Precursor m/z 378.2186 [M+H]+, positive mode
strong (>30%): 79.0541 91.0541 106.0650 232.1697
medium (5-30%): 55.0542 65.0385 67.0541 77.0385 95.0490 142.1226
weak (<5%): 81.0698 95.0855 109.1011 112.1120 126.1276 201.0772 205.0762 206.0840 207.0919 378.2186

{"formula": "C23H27N3O2", "precursor_ion": "C23H28N3O2+", "fragments": "106.0650 C7H8N+; 91.0541 C7H7+; 79.0541 C6H7+", "smiles": "O=C(NC1CCCCCC1CO)C(c1ccccc1)n1cnc2ccccc21", "instrument": "Orbitrap ID-X, MSn scans merged into one pseudo-MS2", "collision_energy": "NCE 20/30/40/45/60 merged"}
